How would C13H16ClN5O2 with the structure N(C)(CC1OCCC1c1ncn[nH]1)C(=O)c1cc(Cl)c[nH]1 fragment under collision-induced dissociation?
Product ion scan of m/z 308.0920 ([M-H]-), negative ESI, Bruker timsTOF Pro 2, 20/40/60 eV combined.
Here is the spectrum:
INTENSE, above 30% of base peak: 181.1098 [C8H13N4O-] 308.0922 [C13H15ClN5O2-] | MODERATE, 5-30%: 94.0416 [C4H4N3-] 107.0498 108.0569 [C5H6N3-] 120.0571 [C6H6N3-] 151.0991 [C7H11N4-] 157.0177 [C6H6ClN2O-]
Collision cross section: 166.1
